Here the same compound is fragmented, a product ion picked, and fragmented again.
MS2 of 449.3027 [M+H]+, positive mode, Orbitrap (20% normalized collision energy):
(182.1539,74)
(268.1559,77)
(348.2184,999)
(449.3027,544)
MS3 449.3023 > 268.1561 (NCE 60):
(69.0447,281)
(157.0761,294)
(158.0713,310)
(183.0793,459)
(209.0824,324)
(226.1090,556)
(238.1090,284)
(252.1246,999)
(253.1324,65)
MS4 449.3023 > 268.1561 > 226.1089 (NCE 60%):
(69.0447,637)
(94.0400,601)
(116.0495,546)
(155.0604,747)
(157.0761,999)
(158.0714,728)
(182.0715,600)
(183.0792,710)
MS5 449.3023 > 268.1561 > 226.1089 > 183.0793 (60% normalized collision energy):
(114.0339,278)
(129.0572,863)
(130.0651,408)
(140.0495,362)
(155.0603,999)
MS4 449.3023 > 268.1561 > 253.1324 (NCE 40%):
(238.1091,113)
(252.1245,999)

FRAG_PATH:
C26H37N6O+ -(C11H19NO)-> C15H18N5+ -(C3H6)-> C12H12N5+ -(CH3N2)-> C11H9N3+
C26H37N6O+ -(C11H19NO)-> C15H18N5+ -(CH3)-> C14H15N5+
Candidate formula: C26H36N6O. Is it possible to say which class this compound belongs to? Organoheterocyclic compounds > Benzopyrazoles > Indazoles. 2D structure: c1(NC2CCC(NC3CCOCC3)CC2)nccc(-c2ccc3nn(C)c(C(C)C)c3c2)n1.
